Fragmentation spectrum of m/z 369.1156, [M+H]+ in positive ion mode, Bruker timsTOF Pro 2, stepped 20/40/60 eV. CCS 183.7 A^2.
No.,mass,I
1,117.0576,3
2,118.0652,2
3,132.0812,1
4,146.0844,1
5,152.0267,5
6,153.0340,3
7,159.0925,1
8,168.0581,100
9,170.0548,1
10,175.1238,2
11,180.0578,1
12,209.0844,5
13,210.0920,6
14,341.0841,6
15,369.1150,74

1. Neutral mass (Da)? 368.1074
2. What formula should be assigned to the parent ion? C16H22ClN4O2S+
3. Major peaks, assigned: 341.0841 C14H18ClN4O2S+; 209.0844 C11H14ClN2+; 168.0581 C9H11ClN+; 152.0267 C8H7ClN+
4. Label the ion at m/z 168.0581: C9H11ClN+
5. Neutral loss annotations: C2H4 (ethylene) to 341.0841
6. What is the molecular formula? C16H21ClN4O2S
7. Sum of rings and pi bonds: 8
8. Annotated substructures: aniline nitrogen; sulfonamide; benzene ring; piperazine; pyrazole; aryl chloride
9. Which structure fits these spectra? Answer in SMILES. CCn1nccc1S(=O)(=O)N1CCN(c2c(C)cccc2Cl)CC1
